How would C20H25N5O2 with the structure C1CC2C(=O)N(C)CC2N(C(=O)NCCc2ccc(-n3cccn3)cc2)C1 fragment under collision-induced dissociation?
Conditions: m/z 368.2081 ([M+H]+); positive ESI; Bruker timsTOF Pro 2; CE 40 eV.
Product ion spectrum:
strong (>30%): 155.1186 [C8H15N2O+]
medium (5-30%): 153.1028 [C8H13N2O+] 124.0761 [C7H10NO+] 214.0983 [C12H12N3O+] 181.0980 [C9H13N2O2+] 138.0918 [C8H12NO+] 171.0924 [C11H11N2+] 126.0919 [C7H12NO+] 96.0811 [C6H10N+]
weak (<5%): 111.0560 [C5H7N2O+] 84.0814 [C5H10N+] 96.0440 [C5H6NO+]
CCS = 175.6
